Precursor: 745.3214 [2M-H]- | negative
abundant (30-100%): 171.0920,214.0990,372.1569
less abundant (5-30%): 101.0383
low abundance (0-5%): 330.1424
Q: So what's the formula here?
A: C20H19N7O
Q: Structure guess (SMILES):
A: c1cc(-n2nc(C(=O)NC(c3ccccc3)c3nnn[nH]3)cc2C)ccc1C
Q: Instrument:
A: Bruker timsTOF Pro 2
Q: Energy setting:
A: 60 eV
Q: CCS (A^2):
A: 266.8
